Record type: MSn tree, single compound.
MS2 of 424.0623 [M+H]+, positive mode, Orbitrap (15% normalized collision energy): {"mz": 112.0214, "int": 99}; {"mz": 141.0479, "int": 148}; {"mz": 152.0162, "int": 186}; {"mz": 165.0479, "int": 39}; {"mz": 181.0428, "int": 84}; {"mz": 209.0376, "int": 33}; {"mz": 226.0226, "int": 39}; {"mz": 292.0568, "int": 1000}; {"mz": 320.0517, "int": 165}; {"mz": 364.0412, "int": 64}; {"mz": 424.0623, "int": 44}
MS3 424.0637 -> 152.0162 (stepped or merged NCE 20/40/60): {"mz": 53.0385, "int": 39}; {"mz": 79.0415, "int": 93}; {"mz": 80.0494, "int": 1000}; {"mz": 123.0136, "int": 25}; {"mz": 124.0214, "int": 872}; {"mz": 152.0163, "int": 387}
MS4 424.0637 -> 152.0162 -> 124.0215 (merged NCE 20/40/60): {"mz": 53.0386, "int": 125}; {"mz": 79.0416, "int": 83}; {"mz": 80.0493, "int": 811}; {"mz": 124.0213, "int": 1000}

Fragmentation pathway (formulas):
C17H18N3O6S2+ -(C10H12N2O5S)-> C7H6NOS+ -(CO)-> C6H6NS+
1. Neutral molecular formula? C17H17N3O6S2
2. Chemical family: Carboxylic acids and derivatives / Amino acids, peptides, and analogues
3. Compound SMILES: CC(=O)OCC1=C(C(=O)O)N2C(=O)C(NC(=O)CSc3ccncc3)C2SC1
4. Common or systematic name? cephapirin
